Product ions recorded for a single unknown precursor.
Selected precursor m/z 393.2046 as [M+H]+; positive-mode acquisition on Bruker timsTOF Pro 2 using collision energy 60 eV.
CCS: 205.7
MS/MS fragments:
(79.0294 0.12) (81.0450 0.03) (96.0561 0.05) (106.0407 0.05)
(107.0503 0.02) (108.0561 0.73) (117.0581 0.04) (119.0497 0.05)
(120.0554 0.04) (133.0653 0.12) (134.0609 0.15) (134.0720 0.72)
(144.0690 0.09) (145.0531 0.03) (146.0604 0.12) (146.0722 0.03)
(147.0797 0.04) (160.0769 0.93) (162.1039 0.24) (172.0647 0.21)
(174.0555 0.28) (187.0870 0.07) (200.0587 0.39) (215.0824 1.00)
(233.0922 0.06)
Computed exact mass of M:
392.1961
Identify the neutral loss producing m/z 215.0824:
C9H14N4
Determine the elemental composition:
C21H24N6O2
Hydrogen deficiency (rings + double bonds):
13
Molecular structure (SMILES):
COc1cccc(-c2nc(C(=O)NC3CCN(c4ncccn4)CC3)c(C)[nH]2)c1
